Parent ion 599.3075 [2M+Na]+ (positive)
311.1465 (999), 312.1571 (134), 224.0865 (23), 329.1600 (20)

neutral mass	288.1586
formula	C15H20N4O2
precursor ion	C30H40N8NaO4+
instrument	Bruker timsTOF Pro 2
collision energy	40 eV
ccs	239.2
